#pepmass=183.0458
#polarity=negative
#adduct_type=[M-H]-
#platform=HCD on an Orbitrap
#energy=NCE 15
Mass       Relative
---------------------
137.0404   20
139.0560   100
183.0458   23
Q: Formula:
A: C9H9FO3
Q: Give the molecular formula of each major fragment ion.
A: 139.0560 C8H8FO-, 137.0404 C8H6FO-
Q: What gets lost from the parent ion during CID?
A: CO2 (carbon dioxide) to 139.0560; CH2O2 (formic acid (or H2O + CO)) to 137.0404
Q: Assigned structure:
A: CC(O)(C(=O)O)c1cccc(F)c1
